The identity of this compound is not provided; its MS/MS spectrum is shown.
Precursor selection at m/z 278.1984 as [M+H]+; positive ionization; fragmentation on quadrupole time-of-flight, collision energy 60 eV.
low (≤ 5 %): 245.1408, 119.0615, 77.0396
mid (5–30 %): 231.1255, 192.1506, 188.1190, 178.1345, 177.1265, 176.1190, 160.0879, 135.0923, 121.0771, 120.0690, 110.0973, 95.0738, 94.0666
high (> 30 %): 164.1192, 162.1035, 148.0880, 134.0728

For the [M+H]+ case the neutral comes to 278.1984 - 1.0073 = 277.1911 Da.
Neutral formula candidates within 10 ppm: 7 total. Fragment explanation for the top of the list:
C11H24FN5O2 -1.0 ppm, 21%
C12H28N3O2P -2.9 ppm, 11%
C14H23N5O +3.1 ppm, 97%
Consensus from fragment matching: C14H23N5O (+3.1 ppm error, RDBE 6).
Here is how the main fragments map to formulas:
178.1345 C10H16N3+, loss of C4H8N2O
176.1190 C10H14N3+, loss of C4H10N2O
164.1192 C9H14N3+, loss of C5H10N2O
162.1035 C9H12N3+, loss of C5H12N2O
148.0880 C8H10N3+, loss of C6H14N2O
134.0728 C7H8N3+, loss of C7H16N2O
95.0738 C6H9N+, loss of C8H15N4O
Putative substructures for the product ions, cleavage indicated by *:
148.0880 *N(*)c1nccc(C(C)(C)C)n1
This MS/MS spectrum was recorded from CC(C)(C)c1ccnc(N2CCCN(C(N)=O)CC2)n1, which has the formula C14H23N5O.
